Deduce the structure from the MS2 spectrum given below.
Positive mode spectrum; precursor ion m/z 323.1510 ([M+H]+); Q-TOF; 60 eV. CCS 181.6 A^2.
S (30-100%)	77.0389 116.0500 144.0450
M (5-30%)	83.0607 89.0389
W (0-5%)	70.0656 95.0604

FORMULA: C18H18N4O2
GROUPS: amide, benzene ring, pyrrolidine, pyrazole
SMILES: c1ccccc1-c1cc(C(=O)N2CCC(n3cc(C)cn3)C2)on1
